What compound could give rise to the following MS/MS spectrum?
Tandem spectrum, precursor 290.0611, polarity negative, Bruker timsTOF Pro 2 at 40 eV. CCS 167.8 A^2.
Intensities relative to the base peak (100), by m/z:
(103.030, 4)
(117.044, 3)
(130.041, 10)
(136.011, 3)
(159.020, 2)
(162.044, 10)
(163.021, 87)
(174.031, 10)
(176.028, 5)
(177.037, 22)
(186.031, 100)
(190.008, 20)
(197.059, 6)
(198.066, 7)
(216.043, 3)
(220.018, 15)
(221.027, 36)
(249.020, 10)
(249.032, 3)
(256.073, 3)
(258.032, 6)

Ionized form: [M-H]-. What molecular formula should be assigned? C13H13N3O3S. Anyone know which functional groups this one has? ester; methoxy; thioether; pyridine; pyrimidine. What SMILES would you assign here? C=CCSc1nc2nc(C)cc(C(=O)OC)c2c(=O)[nH]1. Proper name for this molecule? methyl 7-methyl-4-oxo-2-(prop-2-en-1-ylsulfanyl)-3H,4H-pyrido[2,3-d]pyrimidine-5-carboxylate.
